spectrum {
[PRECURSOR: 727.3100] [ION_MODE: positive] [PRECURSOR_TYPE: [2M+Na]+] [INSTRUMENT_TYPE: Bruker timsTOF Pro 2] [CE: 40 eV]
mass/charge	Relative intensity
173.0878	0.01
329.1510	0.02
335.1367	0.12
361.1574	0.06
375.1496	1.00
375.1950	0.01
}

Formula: C18H22F2N2O3
Fragments: 335.1367 C18H20N2NaO3+
Rdbe: 8
Smiles: O=C(NC1CCN(c2ccccc2OC(F)F)C1)C1CC2CCC1O2
